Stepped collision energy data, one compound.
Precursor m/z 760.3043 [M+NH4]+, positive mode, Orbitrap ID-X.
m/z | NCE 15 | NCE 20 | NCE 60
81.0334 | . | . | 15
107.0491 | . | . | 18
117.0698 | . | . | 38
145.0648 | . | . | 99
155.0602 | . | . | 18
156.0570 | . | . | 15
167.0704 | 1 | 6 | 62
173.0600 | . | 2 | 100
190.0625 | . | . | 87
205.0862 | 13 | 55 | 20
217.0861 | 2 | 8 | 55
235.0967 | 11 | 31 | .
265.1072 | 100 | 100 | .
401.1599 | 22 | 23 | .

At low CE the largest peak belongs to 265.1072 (C14H17O5+); by high CE, 173.0600 (C11H9O2+) is largest.
fragments: 401.1599 C22H25O7+, 265.1072 C14H17O5+, 235.0967 C13H15O4+, 217.0861 C13H13O3+, 205.0862 C12H13O3+, 190.0625 C11H10O3+, 173.0600 C11H9O2+, 167.0704 C9H11O3+
formula: C34H46O18
class: Lignans, neolignans and related compounds > Lignan glycosides
np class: Shikimates and Phenylpropanoids / Lignans
smiles: COc1cc(C2OCC3C(c4cc(OC)c(OC5OC(CO)C(O)C(O)C5O)c(OC)c4)OCC23)cc(OC)c1OC1OC(CO)C(O)C(O)C1O
name: Liriodendrin
reported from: Eleutherococcus senticosus, Viscum album, Kalopanax septemlobus, Sargentodoxa cuneata and 27 more
